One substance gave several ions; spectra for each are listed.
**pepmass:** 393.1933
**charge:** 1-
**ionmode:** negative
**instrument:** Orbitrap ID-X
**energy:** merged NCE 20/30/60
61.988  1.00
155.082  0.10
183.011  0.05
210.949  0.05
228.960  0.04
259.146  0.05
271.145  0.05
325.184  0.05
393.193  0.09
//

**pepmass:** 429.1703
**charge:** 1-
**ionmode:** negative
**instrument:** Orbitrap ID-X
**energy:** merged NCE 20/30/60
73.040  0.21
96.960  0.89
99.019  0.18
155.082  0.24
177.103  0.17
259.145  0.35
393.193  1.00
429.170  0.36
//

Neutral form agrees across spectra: 394.2006 from 393.1933 as [M-H]-; 394.2009 from 429.1703 as [M+Cl]-.
1. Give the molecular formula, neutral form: C22H26N4O3
2. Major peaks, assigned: from the [M+Cl]- precursor, 393.193 C22H25N4O3-, 259.145 C15H19N2O2-, 155.082 C7H11N2O2-, 99.019 C3H3N2O2-, 73.040 C2H5N2O-
3. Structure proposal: O=C(CNC(=O)C1CCCN(C(=O)c2ccncc2)C1)NCCc1ccccc1
